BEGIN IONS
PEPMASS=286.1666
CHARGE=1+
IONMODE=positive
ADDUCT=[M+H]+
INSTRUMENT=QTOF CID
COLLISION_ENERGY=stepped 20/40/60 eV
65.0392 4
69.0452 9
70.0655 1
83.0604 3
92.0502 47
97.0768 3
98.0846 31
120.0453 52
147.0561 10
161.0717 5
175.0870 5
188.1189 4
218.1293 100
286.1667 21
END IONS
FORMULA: C15H19N5O
GROUPS: amide; tertiary amine; pyridine; piperazine; imidazole
SMILES: Cc1ccc(C(=O)N2CCN(C)C(c3ncc[nH]3)C2)cn1
